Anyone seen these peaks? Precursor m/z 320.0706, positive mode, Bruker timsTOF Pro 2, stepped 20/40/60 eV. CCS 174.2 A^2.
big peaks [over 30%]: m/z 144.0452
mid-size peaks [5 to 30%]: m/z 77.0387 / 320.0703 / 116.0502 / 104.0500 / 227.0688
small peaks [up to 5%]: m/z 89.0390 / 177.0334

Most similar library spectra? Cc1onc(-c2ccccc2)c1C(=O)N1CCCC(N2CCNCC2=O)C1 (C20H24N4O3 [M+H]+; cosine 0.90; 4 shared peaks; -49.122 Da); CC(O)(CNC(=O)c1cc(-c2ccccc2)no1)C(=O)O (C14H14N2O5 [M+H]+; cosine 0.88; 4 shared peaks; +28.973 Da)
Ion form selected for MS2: [M+H]+
Mass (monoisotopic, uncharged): 319.0627
Top-ranked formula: C14H13N3O4S
Any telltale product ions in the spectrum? 77.0387 = phenyl
Calculate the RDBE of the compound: 10
Which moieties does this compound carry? sulfone, benzene ring
Elucidated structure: CCS(=O)(=O)Cc1noc(-c2cc(-c3ccccc3)no2)n1
